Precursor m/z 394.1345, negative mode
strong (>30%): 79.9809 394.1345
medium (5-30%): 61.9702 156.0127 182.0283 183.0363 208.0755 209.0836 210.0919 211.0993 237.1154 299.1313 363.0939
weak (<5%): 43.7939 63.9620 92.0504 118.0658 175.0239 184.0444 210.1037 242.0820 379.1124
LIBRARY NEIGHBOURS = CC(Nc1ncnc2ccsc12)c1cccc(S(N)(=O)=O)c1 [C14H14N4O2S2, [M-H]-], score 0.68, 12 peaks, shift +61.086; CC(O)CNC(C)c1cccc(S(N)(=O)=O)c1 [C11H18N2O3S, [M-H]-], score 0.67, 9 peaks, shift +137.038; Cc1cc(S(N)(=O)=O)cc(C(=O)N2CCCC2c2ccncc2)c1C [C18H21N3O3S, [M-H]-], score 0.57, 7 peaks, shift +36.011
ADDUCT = [M-H]-
FORMULA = C20H21N5O2S
FRAGMENTS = 363.0939 C19H15N4O2S-, 209.0836 C12H9N4-, 182.0283 C8H8NO2S-, 156.0127 C6H6NO2S-, 79.9809 H2NO2S-
SMILES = n1c(-c2cccnc2)nc(NC(C)c2cccc(S(N)(=O)=O)c2)c2c1CCC2
INSTRUMENT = Orbitrap ID-X
COLLISION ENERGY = NCE 20/45/60 merged
